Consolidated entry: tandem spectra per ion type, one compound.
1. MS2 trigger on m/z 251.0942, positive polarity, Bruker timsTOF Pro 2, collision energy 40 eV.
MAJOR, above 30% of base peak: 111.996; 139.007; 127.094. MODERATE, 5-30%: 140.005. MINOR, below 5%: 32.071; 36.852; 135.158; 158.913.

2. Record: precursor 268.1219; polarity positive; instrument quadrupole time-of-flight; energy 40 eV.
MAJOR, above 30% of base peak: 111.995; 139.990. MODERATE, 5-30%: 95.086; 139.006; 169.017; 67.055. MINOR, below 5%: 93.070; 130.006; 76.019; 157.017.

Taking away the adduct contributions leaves 267.1135 from 251.0942 as [M+H-NH3]+, 267.1146 from 268.1219 as [M+H]+.
FORMULA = C13H18ClN3O
FRAGMENTS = from the [M+H-NH3]+ precursor, 139.007 C6H4ClN2+; 111.996 C5H3ClN+
SMILES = c1cc(C(=O)NC(CN)C2CCCC2)ncc1Cl
